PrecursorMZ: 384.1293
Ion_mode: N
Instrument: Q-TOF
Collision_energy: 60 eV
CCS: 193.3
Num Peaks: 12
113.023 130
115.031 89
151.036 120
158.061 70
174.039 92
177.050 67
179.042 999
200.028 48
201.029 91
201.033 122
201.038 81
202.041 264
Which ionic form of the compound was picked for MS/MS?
[M+Cl]-
Which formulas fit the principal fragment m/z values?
179.042 C9H5F2N2-, 113.023 C6H3F2-
What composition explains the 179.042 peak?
C9H5F2N2-
Neutral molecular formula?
C18H21F2N3O2
rdbe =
9
Give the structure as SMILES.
CC1(C)CC(NC(=O)c2c[nH]nc2-c2c(F)cccc2F)C(C)(C)O1
